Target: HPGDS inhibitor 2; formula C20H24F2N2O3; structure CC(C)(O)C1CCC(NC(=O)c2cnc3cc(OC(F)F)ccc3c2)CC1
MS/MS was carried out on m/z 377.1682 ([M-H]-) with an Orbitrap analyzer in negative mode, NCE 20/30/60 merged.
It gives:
less abundant (5-30%):
41.9981, 144.0451, 174.0356, 194.0417
abundant (30-100%):
377.1670
